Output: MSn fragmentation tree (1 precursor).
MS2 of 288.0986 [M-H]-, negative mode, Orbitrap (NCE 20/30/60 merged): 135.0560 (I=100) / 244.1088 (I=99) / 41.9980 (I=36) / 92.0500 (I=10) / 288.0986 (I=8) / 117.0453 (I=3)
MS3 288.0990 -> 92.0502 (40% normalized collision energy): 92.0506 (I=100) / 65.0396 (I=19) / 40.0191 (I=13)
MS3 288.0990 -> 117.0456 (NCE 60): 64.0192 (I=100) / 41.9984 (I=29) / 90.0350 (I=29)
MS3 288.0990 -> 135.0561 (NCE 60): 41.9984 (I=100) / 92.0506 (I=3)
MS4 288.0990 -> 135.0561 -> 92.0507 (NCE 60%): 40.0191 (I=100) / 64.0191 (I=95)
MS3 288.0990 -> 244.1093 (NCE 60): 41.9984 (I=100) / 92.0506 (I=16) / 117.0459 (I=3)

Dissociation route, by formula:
C14H14N3O4- -(C8H8N2O4)-> C6H6N-
C14H14N3O4- -(C7H9NO4)-> C7H5N2-
C14H14N3O4- -(C7H7NO3)-> C7H7N2O- -(CHNO)-> C6H6N-
C14H14N3O4- -(CO2)-> C13H14N3O2-
formula: C14H15N3O4
smiles: Cc1nc(C(=O)NCc2c(C)noc2C)ccc1C(=O)O
